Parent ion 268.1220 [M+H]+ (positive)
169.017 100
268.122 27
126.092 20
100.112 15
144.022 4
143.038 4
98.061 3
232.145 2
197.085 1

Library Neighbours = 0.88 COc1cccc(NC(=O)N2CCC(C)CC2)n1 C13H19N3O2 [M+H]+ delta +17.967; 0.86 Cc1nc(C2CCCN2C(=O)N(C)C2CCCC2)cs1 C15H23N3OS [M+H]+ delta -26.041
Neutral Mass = 267.1138
Formula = C13H18ClN3O
Smiles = C=C(C)CN(CC)C(=O)Nc1ccnc(C)c1Cl
Instrument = Bruker timsTOF Pro 2
Collision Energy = 20 eV
Ccs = 159.8
